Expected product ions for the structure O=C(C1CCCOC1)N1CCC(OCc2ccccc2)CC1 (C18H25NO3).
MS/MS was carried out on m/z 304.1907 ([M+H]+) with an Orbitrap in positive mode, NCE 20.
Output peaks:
{"ms2": [[84.0806, 19, "C5H10N+"], [91.0540, 100, "C7H7+"], [100.0755, 12, "C5H10NO+"], [128.0704, 33, "C6H10NO2+"], [192.1381, 20, "C12H18NO+"], [212.1282, 10, "C11H18NO3+"], [304.1907, 96, "C18H26NO3+"]]}
